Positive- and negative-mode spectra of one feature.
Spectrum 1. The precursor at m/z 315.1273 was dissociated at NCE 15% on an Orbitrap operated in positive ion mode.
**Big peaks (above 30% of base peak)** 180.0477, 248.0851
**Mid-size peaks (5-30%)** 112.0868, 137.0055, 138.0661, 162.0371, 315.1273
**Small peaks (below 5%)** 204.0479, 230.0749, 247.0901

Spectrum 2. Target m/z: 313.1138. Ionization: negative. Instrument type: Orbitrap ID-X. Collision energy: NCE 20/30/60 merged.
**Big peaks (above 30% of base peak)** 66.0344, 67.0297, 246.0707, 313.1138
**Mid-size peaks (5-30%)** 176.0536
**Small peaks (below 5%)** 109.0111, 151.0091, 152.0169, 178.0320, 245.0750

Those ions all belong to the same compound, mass 314.1200 from 315.1273 as [M+H]+, 314.1211 from 313.1138 as [M-H]-.
Formula	C16H18N4OS
Fragments	from the [M-H]- precursor, 246.0707 C12H12N3OS-; 176.0536 C10H10NS-; 67.0297 C3H3N2-; 66.0344 C4H4N-
Smiles	O=C(CC(c1ccsc1)n1cccc1)NCCn1cccn1
